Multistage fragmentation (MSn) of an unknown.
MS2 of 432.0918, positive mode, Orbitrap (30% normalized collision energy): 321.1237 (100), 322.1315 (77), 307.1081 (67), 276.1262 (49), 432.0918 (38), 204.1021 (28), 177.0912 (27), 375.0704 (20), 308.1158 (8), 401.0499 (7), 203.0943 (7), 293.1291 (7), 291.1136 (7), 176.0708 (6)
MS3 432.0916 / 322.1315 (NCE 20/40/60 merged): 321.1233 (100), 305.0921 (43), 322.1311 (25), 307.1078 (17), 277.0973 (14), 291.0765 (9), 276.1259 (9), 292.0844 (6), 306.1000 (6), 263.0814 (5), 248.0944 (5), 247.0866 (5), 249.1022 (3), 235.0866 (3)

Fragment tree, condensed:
C20H23BrN3O3+, minus CH5BrN gives C19H18N2O3+
ADDUCT: [M+H]+
FORMULA: C20H22BrN3O3
SMILES: CNC(=O)N1N=C(c2ccc(Br)cc2)c2cc(OC)c(OC)cc2CC1C
